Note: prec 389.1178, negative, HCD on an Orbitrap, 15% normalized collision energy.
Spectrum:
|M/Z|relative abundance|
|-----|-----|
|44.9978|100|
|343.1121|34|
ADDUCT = [M+HCOO]-
NEUTRAL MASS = 344.1195
CANDIDATE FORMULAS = C18H20N2O3S (+0.4 ppm), C8H16ClF3N10 (-1.2 ppm), C26H16O (-1.5 ppm), C13H23F3N2OS2 (-2.3 ppm); 43 CHNOPSFCl formulas within 5 ppm
FORMULA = C18H20N2O3S
GROUPS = amide, lactam, methoxy, benzene ring, thiophene
SMILES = COc1ccc(N2CC(CNC(=O)Cc3cccs3)CC2=O)cc1
